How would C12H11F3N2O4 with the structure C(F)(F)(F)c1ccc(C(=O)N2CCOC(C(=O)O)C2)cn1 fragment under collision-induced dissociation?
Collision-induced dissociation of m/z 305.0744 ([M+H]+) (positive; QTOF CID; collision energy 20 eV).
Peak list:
large (> 30 %): 174.0166 [C7H3F3NO+] 259.0692 [C11H10F3N2O2+] 305.0747 [C12H12F3N2O4+] | small (≤ 5 %): 86.0609 [C4H8NO+] 176.0319 [C7H5F3NO+]
